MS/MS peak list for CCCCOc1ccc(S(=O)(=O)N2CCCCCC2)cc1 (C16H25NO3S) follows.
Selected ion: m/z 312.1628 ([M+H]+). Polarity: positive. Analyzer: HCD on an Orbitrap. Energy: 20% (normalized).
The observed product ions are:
strong (>30%): 213.058 [C10H13O3S+] 312.163 [C16H26NO3S+] 98.096 [C6H12N+]
medium (5-30%): 156.995 [C6H5O3S+]
weak (<5%): 135.080 [C9H11O+] 99.104 [C6H13N+]
